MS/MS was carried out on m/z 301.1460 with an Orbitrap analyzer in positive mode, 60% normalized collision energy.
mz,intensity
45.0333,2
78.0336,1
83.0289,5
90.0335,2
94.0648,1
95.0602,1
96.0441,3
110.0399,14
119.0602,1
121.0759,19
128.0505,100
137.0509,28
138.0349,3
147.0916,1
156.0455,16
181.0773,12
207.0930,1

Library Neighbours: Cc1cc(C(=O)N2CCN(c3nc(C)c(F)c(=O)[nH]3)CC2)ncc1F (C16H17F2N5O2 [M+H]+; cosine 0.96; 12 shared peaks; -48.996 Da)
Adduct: [M+H]+
Neutral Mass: 300.1386
Formula: C16H17FN4O
Fragments: 181.0773 C9H10FN2O+, 138.0349 C7H5FNO+, 137.0509 C7H6FN2+, 121.0759 C7H9N2+, 110.0399 C6H5FN+
Smiles: Cc1nc(C(=O)N2CCN(c3ccccn3)CC2)ccc1F
